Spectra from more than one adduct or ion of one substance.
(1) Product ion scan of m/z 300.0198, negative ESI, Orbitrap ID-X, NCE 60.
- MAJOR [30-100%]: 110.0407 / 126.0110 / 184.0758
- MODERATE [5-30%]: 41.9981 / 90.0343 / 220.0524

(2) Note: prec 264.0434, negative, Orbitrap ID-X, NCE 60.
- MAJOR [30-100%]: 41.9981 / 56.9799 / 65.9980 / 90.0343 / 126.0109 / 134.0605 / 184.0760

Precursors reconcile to 265.0504 from 300.0198 as [M+Cl]-; 265.0507 from 264.0434 as [M-H]-.
Neutral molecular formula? C13H12ClNO3
Exercise: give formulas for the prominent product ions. from the [M-H]- precursor, 184.0760 C12H10NO-; 134.0605 C8H8NO-; 126.0109 C6H5ClN-; 90.0343 C6H4N-; 41.9981 CNO-
Write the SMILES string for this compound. O=C(O)c1ccc(NC(=O)C2CC=CC2)cc1Cl
